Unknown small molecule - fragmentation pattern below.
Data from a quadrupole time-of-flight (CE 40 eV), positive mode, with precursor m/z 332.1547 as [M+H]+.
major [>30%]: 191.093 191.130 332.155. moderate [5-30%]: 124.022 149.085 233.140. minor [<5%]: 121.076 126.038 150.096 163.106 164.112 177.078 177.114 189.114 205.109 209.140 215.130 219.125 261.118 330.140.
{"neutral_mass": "331.1467", "precursor_ion": "C16H22N5OS+", "fragments": "233.140 C12H17N4O+, 191.130 C10H15N4+, 191.093 C9H11N4O+, 177.114 C9H13N4+, 124.022 C6H6NS+", "formula": "C16H21N5OS", "rdbe": "9", "groups": "aniline nitrogen, morpholine, pyrrolidine, thiazole, pyrimidine", "smiles": "C1CCCN1c1cc(N2CCOC(c3nc(C)cs3)C2)ncn1"}
